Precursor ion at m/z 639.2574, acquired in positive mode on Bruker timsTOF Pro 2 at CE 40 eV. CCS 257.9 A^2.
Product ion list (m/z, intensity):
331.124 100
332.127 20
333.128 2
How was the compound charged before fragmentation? [2M+Na]+
Which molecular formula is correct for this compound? C16H18F2N2O2
